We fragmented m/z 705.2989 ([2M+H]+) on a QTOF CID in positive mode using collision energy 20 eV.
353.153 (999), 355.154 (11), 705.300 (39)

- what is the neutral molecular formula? C17H24N2O4S
- Which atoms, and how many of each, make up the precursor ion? C34H49N4O8S2+
